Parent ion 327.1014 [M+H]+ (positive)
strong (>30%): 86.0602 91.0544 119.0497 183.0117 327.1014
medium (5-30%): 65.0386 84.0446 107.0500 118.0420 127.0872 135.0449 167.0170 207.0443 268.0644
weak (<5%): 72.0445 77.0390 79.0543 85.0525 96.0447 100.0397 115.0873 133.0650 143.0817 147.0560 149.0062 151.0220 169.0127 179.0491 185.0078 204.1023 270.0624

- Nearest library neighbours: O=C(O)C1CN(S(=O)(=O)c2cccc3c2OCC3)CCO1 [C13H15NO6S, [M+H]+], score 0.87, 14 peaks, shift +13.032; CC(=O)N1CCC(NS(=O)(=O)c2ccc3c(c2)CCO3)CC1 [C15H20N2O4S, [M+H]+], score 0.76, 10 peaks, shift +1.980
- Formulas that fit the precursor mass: C14H16ClFN4O2 (-1.4 ppm), C14H18N2O5S (+1.5 ppm), C11H16F2N2O7 (+4.8 ppm); 75 CHNOPSFCl formulas within 10 ppm
- Formula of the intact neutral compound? C14H18N2O5S
- What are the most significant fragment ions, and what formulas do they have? 268.0644 C12H14NO4S+, 183.0117 C8H7O3S+, 119.0497 C8H7O+, 91.0544 C7H7+, 86.0602 C4H8NO+
- Diagnostic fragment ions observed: 91.0544 = benzyl/tropylium
- Molecular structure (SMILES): CNC(=O)C1CN(S(=O)(=O)c2cccc3c2OCC3)CCO1
- Substance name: 4-(2,3-dihydro-1-benzofuran-7-sulfonyl)-N-methylmorpholine-2-carboxamide
- Instrument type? Bruker timsTOF Pro 2
- Which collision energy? stepped 20/40/60 eV
- Collision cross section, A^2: 167.2
